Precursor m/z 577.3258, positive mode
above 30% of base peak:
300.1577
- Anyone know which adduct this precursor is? [2M+Na]+
- Elemental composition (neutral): C16H23NO3
- What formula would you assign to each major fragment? 300.1577 C16H23NNaO3+
- Rings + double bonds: 6
- MS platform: Bruker timsTOF Pro 2
- Energy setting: stepped 20/40/60 eV
- Collision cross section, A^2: 230.8
